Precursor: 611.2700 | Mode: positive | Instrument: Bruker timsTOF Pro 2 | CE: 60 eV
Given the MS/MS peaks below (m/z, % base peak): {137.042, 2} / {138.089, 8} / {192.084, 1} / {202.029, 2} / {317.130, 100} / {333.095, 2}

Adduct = [2M+Na]+
Formula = C15H22N2O2S
Smiles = CC1C(O)CCCN1C(=O)NC(c1cccs1)C1CC1
